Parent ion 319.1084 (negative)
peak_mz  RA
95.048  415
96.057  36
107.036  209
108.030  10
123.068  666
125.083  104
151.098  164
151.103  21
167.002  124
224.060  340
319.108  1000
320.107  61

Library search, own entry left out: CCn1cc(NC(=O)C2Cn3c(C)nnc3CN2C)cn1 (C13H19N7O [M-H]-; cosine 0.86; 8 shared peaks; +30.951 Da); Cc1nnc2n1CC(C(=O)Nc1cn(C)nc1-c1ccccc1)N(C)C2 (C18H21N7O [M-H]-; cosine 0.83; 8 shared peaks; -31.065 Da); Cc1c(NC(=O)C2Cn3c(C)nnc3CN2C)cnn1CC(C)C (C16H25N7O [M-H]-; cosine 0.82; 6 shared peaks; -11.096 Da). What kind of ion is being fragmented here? [M-H]-. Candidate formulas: C14H17ClN6O (+1.4 ppm), C12H22ClN4O2P (-3.8 ppm), C16H17FN2O4 (-4.9 ppm), C15H12N8O (+7.1 ppm), C9H23ClFN4O3P (-7.4 ppm); 60 CHNOPSFCl formulas within 10 ppm. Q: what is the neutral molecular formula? C14H17ClN6O. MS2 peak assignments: 224.060 C10H11ClN3O-; 167.002 C7H4ClN2O-; 151.098 C7H11N4-; 125.083 C5H9N4-; 123.068 C5H7N4-; 107.036 C4H3N4-; 96.057 C4H6N3-. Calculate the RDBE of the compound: 9. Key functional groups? amide; tertiary amine; pyridine; aryl chloride. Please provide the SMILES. Cc1nnc2n1CC(C(=O)NCc1ccc(Cl)cn1)N(C)C2. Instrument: Bruker timsTOF Pro 2. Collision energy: 20/40/60 eV combined. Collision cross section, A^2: 175.5.
